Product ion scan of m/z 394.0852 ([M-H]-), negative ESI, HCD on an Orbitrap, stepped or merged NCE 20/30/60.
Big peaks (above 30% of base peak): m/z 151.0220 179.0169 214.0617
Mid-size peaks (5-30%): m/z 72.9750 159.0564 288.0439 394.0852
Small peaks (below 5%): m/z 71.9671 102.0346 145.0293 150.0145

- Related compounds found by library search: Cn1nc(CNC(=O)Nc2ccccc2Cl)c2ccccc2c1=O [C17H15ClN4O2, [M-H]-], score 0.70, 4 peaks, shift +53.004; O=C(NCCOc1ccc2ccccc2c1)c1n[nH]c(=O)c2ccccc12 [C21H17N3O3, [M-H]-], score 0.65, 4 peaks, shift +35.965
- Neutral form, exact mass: 395.0940
- Candidate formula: C20H17N3O4S
- Assign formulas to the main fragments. 179.0169 C9H7O2S-, 159.0564 C9H7N2O-, 151.0220 C8H7OS-, 150.0145 C8H6OS-, 72.9750 C2HOS-
- What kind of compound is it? Benzodiazines
- Functional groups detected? imide, thioether, benzene ring, pyrimidine
- Putative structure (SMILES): Cn1c(COc2ccc(CC3SC(=O)NC3=O)cc2)nc2ccccc2c1=O
- Record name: Balaglitazone
